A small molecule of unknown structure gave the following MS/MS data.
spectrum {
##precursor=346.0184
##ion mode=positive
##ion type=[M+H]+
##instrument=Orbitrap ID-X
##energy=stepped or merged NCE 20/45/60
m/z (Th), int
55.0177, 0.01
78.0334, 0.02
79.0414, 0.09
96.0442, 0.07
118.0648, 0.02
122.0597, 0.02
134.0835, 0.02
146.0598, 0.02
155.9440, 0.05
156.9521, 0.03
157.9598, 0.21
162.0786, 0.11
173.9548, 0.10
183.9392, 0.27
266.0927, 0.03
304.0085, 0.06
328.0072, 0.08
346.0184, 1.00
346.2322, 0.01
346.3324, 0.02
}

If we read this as [M+H]+, the neutral should be 346.0184 - 1.0073 = 345.0111 Da.
Allowing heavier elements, C15H12BrN3O2 fits at -0.5 ppm (RDBE 11).
Formulas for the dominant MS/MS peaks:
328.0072 C15H11BrN3O+, loss of water (H2O)
304.0085 C13H11BrN3O+, loss of C2H2O
183.9392 C6H3BrNO+, loss of C9H10N2O
162.0786 C9H10N2O+, loss of C6H3BrNO
157.9598 C5H5BrN+, loss of C10H8N2O2
155.9440 C5H3BrN+, loss of C10H10N2O2
79.0414 C5H5N+, loss of C10H8BrN2O2
Substructure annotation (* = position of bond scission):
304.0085 *Cc1cc(NC(=O)c2cncc(Br)c2)ccc1N*
183.9392 *C(=O)c1cncc(Br)c1
162.0786 *Nc1ccc2c(c1)CCC(=O)N2
157.9598 *c1cncc(Br)c1
Identification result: 5-BROMO-N-(2-OXO-1,2,3,4-TETRAHYDROQUINOLIN-6-YL)PYRIDINE-3-CARBOXAMIDE (C15H12BrN3O2) with SMILES O=C1CCc2cc(NC(=O)c3cncc(Br)c3)ccc2N1.
Positional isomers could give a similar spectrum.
